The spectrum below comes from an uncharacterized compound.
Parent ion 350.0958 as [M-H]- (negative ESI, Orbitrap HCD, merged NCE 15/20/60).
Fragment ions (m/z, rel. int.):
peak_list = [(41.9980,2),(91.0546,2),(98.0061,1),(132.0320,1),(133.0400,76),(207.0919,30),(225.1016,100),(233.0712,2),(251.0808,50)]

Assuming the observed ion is [M-H]-, M is 350.0958 + 1.0073 = 351.1031 Da.
Note: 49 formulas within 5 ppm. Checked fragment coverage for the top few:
C11H21N5O4S2 -1.2 ppm, 100%
C12H14FN9OS +1.3 ppm, 100%
C19H17N3O2S -3.1 ppm, 100%
Equally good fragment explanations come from C19H17N3O2S and C11H21N5O4S2. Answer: C19H17N3O2S, with -3.1 ppm error and RDBE 13.
Product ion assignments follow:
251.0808 C15H11N2O2-, loss of C4H5NS
225.1016 C14H13N2O-, loss of C5H3NOS
207.0919 C14H11N2-, loss of C5H5NO2S
133.0400 C7H5N2O-, loss of C12H11NOS
Suggested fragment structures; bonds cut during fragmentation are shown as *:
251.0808 *C(=O)Nc1ccccc1NC(=O)c1ccccc1C
225.1016 *Nc1ccccc1NC(=O)c1ccccc1C
Identified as Cc1ccccc1C(=O)Nc1ccccc1NC(=O)Nc1cccs1 (molecular formula C19H17N3O2S).
